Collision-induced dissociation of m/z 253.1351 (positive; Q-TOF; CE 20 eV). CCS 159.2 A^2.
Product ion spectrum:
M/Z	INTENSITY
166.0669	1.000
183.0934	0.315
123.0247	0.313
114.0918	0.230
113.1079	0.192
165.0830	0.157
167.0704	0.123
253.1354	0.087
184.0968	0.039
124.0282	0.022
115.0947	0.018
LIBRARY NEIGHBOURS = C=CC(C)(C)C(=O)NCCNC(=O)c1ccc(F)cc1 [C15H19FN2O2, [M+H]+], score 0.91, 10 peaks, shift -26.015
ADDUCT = [M+H]+
FORMULA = C13H17FN2O2
PRECURSOR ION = C13H18FN2O2+
SMILES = CC(C)C(=O)NCCNC(=O)c1ccc(F)cc1
NAME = N-{2-[(4-fluorophenyl)formamido]ethyl}-2-methylpropanamide
